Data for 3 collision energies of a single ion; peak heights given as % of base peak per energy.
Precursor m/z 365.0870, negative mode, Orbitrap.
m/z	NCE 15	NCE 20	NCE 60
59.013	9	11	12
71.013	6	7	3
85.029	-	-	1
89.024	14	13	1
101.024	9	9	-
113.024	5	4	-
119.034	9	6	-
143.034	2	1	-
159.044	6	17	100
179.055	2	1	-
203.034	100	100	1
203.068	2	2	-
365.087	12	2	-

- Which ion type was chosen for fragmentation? [M-H]-
- Identify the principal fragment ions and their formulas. 203.034 C11H7O4-; 89.024 C3H5O3-; 59.013 C2H3O2-
- What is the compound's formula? C17H18O9
- Class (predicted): Carbohydrates and carbohydrate conjugates
- Molecular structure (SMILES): O=C(O)C=Cc1ccc2occc2c1OC1OC(CO)C(O)C(O)C1O
- Name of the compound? Isopsoralenoside
